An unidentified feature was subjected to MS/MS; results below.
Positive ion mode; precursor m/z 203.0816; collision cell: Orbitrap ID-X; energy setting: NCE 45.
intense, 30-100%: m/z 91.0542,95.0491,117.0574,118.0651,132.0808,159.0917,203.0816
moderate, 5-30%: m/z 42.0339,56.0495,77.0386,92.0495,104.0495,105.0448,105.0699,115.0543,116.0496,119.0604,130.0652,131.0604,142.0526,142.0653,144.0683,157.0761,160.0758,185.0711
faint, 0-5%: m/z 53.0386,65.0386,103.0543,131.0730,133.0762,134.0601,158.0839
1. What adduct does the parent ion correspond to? [M+H]+
2. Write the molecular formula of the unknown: C11H10N2O2
3. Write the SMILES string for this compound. c1ccc(-n2ncc(C(=O)O)c2C)cc1
